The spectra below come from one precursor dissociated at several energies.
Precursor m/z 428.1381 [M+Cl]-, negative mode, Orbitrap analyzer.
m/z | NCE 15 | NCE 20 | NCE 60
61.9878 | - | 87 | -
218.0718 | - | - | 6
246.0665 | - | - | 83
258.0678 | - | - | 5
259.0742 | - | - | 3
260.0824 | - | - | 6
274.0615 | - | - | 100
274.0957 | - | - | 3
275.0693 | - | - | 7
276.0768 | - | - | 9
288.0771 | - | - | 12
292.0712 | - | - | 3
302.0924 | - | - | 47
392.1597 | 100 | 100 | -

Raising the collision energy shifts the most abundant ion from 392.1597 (C22H22N3O4-) to 274.0615 (C16H8N3O2-).
fragments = 392.1597 C22H22N3O4-, 302.0924 C18H12N3O2-, 288.0771 C17H10N3O2-, 274.0615 C16H8N3O2-, 246.0665 C15H8N3O-
formula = C22H23N3O4
smiles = C#Cc1cccc(Nc2ncnc3cc(OCCOC)c(OCCOC)cc23)c1
name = Erlotinib
